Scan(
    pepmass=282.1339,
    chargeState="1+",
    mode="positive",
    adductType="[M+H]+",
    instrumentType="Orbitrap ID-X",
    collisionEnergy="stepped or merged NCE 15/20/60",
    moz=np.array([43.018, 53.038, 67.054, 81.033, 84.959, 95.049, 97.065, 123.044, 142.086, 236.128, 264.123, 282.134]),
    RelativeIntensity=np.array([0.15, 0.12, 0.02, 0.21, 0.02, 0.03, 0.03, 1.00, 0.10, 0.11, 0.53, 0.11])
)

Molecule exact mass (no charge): 281.1263
Parent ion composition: C14H20NO5+
Formula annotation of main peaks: 264.123 C14H18NO4+, 123.044 C7H7O2+, 81.033 C5H5O+
Annotate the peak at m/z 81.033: C5H5O+
NEUTRAL_LOSSES: H2O (water) to 264.123
Best-fit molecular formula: C14H19NO5
Double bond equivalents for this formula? 6
Which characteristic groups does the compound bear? carboxylic acid, amide, furan
Elucidated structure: Cc1cc(C(=O)NCC2(C(=O)O)CCOCC2)c(C)o1
